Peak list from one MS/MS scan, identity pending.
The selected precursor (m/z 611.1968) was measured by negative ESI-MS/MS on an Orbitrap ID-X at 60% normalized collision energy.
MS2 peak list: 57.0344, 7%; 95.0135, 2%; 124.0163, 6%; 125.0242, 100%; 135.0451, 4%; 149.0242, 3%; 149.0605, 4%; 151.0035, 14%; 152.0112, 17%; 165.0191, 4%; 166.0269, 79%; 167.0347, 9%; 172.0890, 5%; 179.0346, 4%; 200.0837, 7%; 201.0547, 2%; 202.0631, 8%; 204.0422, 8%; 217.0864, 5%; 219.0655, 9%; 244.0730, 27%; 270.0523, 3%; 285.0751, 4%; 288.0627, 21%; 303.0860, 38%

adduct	[M-H]-
formula	C28H36O15
np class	Shikimates and Phenylpropanoids > Flavonoids > Chalcones
groups	ketone; phenol; alcohol; methoxy; glycoside; benzene ring
name	neohesperidin dihydrochalcone
smiles	COc1ccc(CCC(=O)c2c(O)cc(OC3OC(CO)C(O)C(O)C3OC3OC(C)C(O)C(O)C3O)cc2O)cc1O
reported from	Vicia faba, Citrus reticulata, Citrus deliciosa
